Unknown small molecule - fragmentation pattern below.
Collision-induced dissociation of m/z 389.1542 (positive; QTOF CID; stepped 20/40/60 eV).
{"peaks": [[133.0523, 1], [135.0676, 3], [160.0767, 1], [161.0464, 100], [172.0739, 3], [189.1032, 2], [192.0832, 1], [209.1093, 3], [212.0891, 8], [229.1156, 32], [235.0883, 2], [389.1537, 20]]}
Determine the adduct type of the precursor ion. [M+H]+. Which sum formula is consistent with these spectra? C18H18F2N6O2. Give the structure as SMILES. O=C(Nc1nc2ccccn2n1)NC1CCN(c2ccccc2OC(F)F)C1.
